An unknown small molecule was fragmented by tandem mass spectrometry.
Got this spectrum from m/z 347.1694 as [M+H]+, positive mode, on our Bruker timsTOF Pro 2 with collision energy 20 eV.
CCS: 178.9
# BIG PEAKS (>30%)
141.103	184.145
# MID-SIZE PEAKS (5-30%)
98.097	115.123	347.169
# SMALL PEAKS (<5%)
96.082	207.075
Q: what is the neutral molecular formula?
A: C15H21F3N4O2
Q: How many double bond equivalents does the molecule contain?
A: 6
Q: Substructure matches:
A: tertiary amine; urea; pyridine; piperidine; trifluoromethyl
Q: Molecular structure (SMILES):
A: c1(C(F)(F)F)ccc(OCCNC(=O)NC2CCN(C)CC2)nc1
